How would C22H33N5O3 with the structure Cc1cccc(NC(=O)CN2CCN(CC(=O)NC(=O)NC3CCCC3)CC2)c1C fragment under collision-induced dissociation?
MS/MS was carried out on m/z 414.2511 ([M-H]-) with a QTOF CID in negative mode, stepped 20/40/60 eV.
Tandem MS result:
{"ions": [[303.183, 100, "C16H23N4O2-"], [154.099, 12, "C7H12N3O-"], [120.082, 12, "C8H10N-"], [126.067, 5, "C5H8N3O-"], [230.129, 4, "C13H16N3O-"], [285.171, 3, "C16H21N4O-"], [182.093, 2, "C8H12N3O2-"]]}
